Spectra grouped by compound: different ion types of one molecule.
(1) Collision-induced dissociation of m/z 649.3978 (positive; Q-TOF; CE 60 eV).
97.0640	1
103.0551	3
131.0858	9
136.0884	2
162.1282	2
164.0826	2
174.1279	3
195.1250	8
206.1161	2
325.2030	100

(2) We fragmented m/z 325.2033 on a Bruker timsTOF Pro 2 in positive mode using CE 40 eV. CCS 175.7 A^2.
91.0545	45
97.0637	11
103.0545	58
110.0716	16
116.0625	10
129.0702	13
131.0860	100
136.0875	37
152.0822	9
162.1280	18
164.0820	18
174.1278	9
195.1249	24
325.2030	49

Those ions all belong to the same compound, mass 324.1953 from 649.3978 as [2M+H]+, 324.1960 from 325.2033 as [M+H]+.
Which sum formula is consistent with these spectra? C19H24N4O. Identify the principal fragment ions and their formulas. from the [M+H]+ precursor, 195.1249 C9H15N4O+, 136.0875 C7H10N3+, 131.0860 C10H11+, 103.0545 C8H7+, 91.0545 C7H7+. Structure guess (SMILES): n12c(C)nnc1CCC(C(=O)N(C)CC1(c3ccccc3)CC1)C2. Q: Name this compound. N,3-dimethyl-N-[(1-phenylcyclopropyl)methyl]-5H,6H,7H,8H-[1,2,4]triazolo[4,3-a]pyridine-6-carboxamide.
